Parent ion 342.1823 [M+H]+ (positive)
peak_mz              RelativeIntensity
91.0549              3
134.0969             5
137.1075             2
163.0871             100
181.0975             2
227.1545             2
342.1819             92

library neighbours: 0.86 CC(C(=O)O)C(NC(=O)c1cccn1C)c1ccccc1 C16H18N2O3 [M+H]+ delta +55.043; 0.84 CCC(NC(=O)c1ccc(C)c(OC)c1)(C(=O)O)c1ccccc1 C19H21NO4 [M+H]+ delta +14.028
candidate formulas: C16H24FN3O4 (-0.2 ppm), C16H30ClF2NS (-1.6 ppm), C19H23N3O3 (+3.2 ppm); 40 CHNOPSFCl formulas within 10 ppm
formula: C19H23N3O3
rdbe: 10
groups: carboxylic acid, amide, benzene ring, pyrazole
smiles: CC1CCn2ncc(C(=O)N(Cc3ccccc3)C(C)C(=O)O)c2C1
instrument: Bruker timsTOF Pro 2
collision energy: 20 eV
ccs: 182.7
